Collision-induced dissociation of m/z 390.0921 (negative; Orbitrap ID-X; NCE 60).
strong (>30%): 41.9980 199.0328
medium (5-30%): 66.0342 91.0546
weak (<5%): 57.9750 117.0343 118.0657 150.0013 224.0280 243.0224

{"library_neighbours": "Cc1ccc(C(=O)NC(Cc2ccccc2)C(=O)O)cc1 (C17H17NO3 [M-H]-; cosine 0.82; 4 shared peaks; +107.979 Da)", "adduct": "[M-H]-", "candidate_formulas": "C12H19FN7O3PS (+0.5 ppm), C21H17N3O3S (+0.8 ppm), C24H13F4N (+2.5 ppm), C11H24ClFN5O3PS (-4.2 ppm), C18H16ClF2N5O (-4.5 ppm); 74 CHNOPSFCl formulas within 5 ppm", "formula": "C21H17N3O3S", "fragments": "199.0328 C11H7N2S-, 66.0342 C4H4N-, 41.9980 CNO-", "class": "Amino acids, peptides, and analogues", "groups": "carboxylic acid; amide; benzene ring; thiazole", "smiles": "O=C(NC(Cc1ccccc1)C(=O)O)c1ccc2nc(-n3cccc3)sc2c1"}
